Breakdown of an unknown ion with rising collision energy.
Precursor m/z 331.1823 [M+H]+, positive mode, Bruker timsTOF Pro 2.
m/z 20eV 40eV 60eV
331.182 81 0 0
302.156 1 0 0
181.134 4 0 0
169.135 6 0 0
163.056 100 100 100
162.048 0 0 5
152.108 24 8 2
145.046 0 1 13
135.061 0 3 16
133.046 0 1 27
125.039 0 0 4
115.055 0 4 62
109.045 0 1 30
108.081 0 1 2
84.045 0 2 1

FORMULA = C19H23FN2O2
SMILES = C1C(C(=O)NCc2oc3ccc(F)cc3c2C)C1C1CCNCC1
